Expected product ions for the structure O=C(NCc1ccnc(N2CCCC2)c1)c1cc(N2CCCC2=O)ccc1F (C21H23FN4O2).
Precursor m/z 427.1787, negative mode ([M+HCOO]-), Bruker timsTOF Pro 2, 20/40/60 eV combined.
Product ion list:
# 5-30%
158.058, 202.101, 178.068
# above 30% of base peak
381.175, 158.062, 178.064
Ion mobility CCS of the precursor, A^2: 203.8
